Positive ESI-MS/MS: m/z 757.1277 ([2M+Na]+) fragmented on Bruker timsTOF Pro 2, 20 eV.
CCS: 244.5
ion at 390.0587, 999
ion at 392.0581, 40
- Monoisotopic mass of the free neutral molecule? 367.0690
- What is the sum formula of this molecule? C17H15F2NO4S
